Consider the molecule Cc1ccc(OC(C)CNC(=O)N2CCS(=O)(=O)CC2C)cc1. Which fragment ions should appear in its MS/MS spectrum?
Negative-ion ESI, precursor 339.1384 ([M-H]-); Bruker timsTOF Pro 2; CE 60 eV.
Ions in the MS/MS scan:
High (> 30 %): 107.051 [C7H7O-]. Mid (5–30 %): 105.035 [C7H5O-] / 106.042 [C7H6O-].
CCS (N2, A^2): 185.1
